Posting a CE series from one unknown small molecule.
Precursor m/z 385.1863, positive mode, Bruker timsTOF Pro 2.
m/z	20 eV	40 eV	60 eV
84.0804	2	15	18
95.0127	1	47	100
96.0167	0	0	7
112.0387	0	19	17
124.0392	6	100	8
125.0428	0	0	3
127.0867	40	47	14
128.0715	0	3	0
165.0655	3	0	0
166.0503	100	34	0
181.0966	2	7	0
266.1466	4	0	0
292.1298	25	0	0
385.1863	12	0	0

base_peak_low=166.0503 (C8H8NO3+); base_peak_high=95.0127 (C5H3O2+)
Adduct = [M+H]+
Formula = C20H24N4O4
Name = 4-{3-[(furan-2-yl)formamido]propanamido}-N-phenylpiperidine-1-carboxamide
Smiles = O=C(CCNC(=O)c1ccco1)NC1CCN(C(=O)Nc2ccccc2)CC1
